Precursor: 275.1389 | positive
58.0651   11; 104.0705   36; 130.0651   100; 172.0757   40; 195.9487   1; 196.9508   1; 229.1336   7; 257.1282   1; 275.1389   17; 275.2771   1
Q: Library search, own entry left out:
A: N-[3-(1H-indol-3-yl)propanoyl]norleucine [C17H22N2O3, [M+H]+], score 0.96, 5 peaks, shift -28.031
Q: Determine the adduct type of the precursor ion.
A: [M+H]+
Q: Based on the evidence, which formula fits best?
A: C15H18N2O3
Q: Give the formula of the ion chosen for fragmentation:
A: C15H19N2O3+
Q: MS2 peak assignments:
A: 172.0757 C11H10NO+; 130.0651 C9H8N+; 104.0705 C4H10NO2+
Q: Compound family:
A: Carboxylic acids and derivatives / Amino acids, peptides, and analogues
Q: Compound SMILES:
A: CCC(NC(=O)CCc1c[nH]c2ccccc12)C(=O)O
Q: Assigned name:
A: 2-{[3-(1H-indol-3-yl)propanoyl]amino}butanoic acid
Q: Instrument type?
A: Orbitrap ID-X
Q: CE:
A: NCE 15
